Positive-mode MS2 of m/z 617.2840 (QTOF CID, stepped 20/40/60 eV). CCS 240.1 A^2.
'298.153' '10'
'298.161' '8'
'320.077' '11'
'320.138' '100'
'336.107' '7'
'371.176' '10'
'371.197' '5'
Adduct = [2M+Na]+
Formula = C17H19N3O2
Fragments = 320.138 C17H19N3NaO2+
